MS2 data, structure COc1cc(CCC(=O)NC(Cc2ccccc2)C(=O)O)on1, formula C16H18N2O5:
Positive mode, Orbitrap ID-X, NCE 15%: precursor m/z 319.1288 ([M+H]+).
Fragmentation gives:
Tall, >30%: m/z 273.1232 [C15H17N2O3+]; 166.0863 [C9H12NO2+]; 120.0807 [C8H10N+]
Medium, 5-30%: m/z 319.1288 [C16H19N2O5+]
Short, <5%: m/z 301.1186 [C16H17N2O4+]; 154.0498 [C7H8NO3+]
